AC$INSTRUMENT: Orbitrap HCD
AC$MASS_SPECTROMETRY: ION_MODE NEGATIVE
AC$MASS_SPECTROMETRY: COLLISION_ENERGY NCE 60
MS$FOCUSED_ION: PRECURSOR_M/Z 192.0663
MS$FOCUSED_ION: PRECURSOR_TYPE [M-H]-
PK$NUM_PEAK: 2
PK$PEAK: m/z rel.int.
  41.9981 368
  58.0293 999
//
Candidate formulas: C8H13F2NS (-0.5 ppm), C10H11NO3 (-1.6 ppm), C5H12ClN5O (+2.8 ppm)
Chemical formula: C10H11NO3
Fragment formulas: 58.0293 C2H4NO-; 41.9981 CNO-
Any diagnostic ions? 41.9981 = cyanate
Q: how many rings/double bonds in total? 6
What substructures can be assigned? carboxylic acid, amide, benzene ring
Putative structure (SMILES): CC(=O)NCc1ccc(C(=O)O)cc1
Common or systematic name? 4-(acetamidomethyl)benzoic acid
